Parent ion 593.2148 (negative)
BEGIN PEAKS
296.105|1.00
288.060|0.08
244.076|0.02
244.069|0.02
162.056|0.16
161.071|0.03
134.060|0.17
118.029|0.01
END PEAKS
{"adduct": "[2M-H]-", "formula": "C16H15N3O3", "precursor_ion": "C32H29N6O6-", "fragments": "296.105 C16H14N3O3-, 162.056 C9H8NO2-, 134.060 C8H8NO-", "name": "2-(2-oxo-2,3-dihydro-1,3-benzoxazol-3-yl)-N-[(pyridin-3-yl)methyl]propanamide", "smiles": "CC(C(=O)NCc1cccnc1)n1c(=O)oc2ccccc21", "instrument": "Bruker timsTOF Pro 2", "collision_energy": "20/40/60 eV combined", "ccs": "235.8"}
